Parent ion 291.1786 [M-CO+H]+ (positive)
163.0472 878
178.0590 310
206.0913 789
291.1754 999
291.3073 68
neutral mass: 318.1667
candidate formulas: C14H21F3N4O (-1.6 ppm), C13H25F3O5 (+2.6 ppm), C14H27ClN4S (+5.5 ppm), C11H23ClN8O (-6.6 ppm); 28 CHNOPSFCl formulas within 10 ppm
formula: C14H21F3N4O
groups: lactam, tertiary amine, piperazine, pyrazole, trifluoromethyl
smiles: CC(C)CC1C(=O)NCCN1Cc1ccn(CC(F)(F)F)n1
instrument: Bruker timsTOF Pro 2
collision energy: 20 eV
ccs: 159.9
